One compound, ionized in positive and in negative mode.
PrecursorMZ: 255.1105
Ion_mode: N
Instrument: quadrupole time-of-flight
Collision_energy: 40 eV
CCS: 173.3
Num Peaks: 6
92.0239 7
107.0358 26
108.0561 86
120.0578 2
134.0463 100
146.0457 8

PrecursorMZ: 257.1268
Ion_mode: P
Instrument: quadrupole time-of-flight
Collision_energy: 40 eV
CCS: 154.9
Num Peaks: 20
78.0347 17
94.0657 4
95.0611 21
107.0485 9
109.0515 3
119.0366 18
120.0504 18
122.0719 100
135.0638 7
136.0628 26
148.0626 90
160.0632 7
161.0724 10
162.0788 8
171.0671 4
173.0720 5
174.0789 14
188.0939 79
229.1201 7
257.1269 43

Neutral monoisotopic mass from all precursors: 256.1178 from 255.1105 as [M-H]-, 256.1195 from 257.1268 as [M+H]+.
formula: C11H12N8
fragments: from the [M-H]- precursor, 146.0457 C6H4N5-, 134.0463 C5H4N5-, 108.0561 C5H6N3-, 107.0358 C4H3N4-, 92.0239 C4H2N3-
smiles: c1n[nH]c(C2CCCN2c2ncnc3[nH]ncc23)n1
